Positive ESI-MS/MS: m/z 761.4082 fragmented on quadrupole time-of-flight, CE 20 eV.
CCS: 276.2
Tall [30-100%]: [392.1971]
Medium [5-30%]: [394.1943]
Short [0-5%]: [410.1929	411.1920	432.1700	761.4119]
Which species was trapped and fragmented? [2M+Na]+. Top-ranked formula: C18H31N3O3S.
